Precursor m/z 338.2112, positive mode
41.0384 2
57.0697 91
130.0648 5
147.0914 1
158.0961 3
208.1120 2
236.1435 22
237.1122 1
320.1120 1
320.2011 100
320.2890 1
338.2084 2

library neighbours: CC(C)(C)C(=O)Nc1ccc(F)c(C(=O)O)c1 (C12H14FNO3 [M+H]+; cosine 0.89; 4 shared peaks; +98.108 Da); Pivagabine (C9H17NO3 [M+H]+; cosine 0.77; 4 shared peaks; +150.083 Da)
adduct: [M+H]+
neutral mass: 337.2042
candidate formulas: C22H27NO2 (-0.8 ppm), C14H31N3O4S (+1.2 ppm), C17H28ClN5 (+1.8 ppm); 12 CHNOPSFCl formulas within 5 ppm
formula: C22H27NO2
fragments: 320.2011 C22H26NO+; 236.1435 C17H18N+; 158.0961 C11H12N+; 57.0697 C4H9+
diagnostic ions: 57.0697 = butyl cation
smiles: CC(C)(C)C(=O)N1CCCC1C(O)(c1ccccc1)c1ccccc1
instrument: Orbitrap ID-X
collision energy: stepped or merged NCE 15/20/60
